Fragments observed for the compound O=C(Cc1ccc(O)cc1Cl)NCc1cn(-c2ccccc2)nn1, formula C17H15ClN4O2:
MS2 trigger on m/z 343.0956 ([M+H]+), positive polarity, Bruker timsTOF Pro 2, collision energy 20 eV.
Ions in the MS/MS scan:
- 130.0656 | 100.0
- 175.0984 | 90.0
- 343.0960 | 37.7
- 147.0922 | 14.4
- 148.0764 | 11.8
- 141.0109 | 7.9
- 186.0328 | 5.4
- 297.0780 | 4.0
- 158.0716 | 2.5
